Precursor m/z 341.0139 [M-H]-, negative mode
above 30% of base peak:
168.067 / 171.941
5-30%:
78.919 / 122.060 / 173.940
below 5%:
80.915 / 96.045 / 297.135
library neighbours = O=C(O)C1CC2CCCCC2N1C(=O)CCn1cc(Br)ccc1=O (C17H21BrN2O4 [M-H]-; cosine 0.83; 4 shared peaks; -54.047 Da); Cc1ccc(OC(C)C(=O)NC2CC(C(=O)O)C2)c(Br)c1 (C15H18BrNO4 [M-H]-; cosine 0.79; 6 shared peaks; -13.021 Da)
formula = C13H15BrN2O4
groups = carboxylic acid, amide, pyridine, pyrrolidine, aryl bromide
smiles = O=C(O)C1CCCN1C(=O)CCn1cc(Br)ccc1=O
instrument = Bruker timsTOF Pro 2
collision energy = 20/40/60 eV combined
ccs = 251.5
